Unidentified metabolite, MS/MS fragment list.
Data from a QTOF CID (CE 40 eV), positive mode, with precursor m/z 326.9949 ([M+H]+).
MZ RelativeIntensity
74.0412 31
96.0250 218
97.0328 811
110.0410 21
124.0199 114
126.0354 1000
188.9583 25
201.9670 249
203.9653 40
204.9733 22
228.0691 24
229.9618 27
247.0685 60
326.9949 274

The [M+H]+ assignment implies a neutral mass of 326.9949 - 1.0073 = 325.9876 Da.
The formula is C13H9BrF2N2O (+3.0 ppm, RDBE 9).
Fragment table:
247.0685 C13H9F2N2O+, loss of hydrogen bromide (BrH)
126.0354 C6H5FNO+, loss of C7H5BrFN
124.0199 C6H3FNO+, loss of C7H7BrFN
96.0250 C5H3FN+, loss of C8H7BrFNO
Fragmentation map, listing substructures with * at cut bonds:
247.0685 *c1ccc(N(C)C(=O)c2cncc(F)c2)c(F)c1
126.0354 *C(=O)c1cncc(F)c1
124.0199 *C(=O)c1cncc(F)c1
96.0250 *c1cncc(F)c1
Assigned: N-(4-bromo-2-fluorophenyl)-5-fluoro-N-methylpyridine-3-carboxamide / C13H9BrF2N2O / CN(C(=O)c1cncc(F)c1)c1ccc(Br)cc1F
Be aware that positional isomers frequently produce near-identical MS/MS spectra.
